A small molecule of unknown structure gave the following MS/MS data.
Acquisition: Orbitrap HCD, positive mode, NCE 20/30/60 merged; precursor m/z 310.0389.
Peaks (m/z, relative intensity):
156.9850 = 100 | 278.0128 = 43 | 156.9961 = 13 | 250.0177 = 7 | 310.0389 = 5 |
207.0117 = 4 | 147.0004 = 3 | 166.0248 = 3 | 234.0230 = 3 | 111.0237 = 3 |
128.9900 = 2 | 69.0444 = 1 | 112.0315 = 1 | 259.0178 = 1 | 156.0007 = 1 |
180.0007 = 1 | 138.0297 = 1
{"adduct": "[M+H]+", "neutral_mass": "309.0316", "precursor_ion": "C13H10ClFN3O3+", "fragments": "278.0128 C12H6ClFN3O2+; 250.0177 C11H6ClFN3O+; 156.9850 C7H3ClFO+", "neutral_losses": "CH4O (methanol) to 278.0128", "formula": "C13H9ClFN3O3", "rdbe": "10", "smiles": "c1(C(=O)Nc2nccnc2C(=O)OC)cc(Cl)ccc1F"}
